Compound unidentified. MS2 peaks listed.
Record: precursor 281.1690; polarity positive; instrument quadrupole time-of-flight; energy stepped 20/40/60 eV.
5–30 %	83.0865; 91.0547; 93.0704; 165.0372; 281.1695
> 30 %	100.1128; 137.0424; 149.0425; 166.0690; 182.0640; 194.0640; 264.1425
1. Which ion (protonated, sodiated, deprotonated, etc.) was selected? [M+H]+
2. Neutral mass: 280.1609
3. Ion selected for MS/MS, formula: C15H25N2OS+
4. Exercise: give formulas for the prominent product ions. 264.1425 C15H22NOS+; 182.0640 C9H12NOS+; 165.0372 C9H9OS+; 149.0425 C9H9S+; 137.0424 C8H9S+; 100.1128 C6H14N+; 91.0547 C7H7+; 83.0865 C6H11+
5. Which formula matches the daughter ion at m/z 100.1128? C6H14N+
6. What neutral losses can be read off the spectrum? H3N (ammonia) to 264.1425
7. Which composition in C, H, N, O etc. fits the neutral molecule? C15H24N2OS
8. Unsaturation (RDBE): 5
9. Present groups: amide, primary amine, thioether, benzene ring
10. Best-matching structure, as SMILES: Cc1ccccc1SCC(=O)NC(C)(CN)C(C)C
